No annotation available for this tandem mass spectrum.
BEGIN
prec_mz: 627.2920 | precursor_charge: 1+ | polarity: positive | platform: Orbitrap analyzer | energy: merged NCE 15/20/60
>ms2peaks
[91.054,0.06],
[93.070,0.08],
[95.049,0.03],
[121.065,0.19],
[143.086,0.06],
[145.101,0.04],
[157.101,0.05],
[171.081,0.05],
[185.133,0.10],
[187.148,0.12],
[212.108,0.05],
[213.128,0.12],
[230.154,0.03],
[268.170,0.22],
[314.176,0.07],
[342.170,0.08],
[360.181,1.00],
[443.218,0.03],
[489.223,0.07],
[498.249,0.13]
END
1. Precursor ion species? [M+H-H2O]+
2. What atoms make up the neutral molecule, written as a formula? C33H44N2O11
3. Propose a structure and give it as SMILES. CC=CC=CC=CC(=O)OC1C(NC(CCC(=O)O)C(=O)O)C2=C(C(=O)N(C(CCC(=O)O)C(=O)O)C2)C2(C)CCCC(C)(C)C12
